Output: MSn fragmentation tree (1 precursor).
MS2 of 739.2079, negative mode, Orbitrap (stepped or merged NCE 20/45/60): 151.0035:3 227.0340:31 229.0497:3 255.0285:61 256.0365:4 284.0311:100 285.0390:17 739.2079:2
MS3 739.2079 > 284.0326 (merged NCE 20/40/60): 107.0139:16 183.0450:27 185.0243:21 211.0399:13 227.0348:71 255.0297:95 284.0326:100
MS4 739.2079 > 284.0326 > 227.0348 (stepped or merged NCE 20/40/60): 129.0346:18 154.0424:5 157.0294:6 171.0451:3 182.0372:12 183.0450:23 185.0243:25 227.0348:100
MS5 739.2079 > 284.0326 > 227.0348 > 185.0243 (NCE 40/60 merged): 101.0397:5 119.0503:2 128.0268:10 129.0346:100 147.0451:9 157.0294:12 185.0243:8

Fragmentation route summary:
C33H39O19- -(C18H31O13)-> C15H8O6-
Question: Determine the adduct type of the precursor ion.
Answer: [M-H]-
Question: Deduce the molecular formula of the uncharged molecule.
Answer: C33H40O19
Question: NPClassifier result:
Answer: Shikimates and Phenylpropanoids > Flavonoids > Flavonols
Question: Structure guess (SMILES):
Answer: CC1OC(OCC2OC(Oc3c(-c4ccc(O)cc4)oc4cc(O)cc(O)c4c3=O)C(OC3OC(C)C(O)C(O)C3O)C(O)C2O)C(O)C(O)C1O
Question: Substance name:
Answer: Clitorin
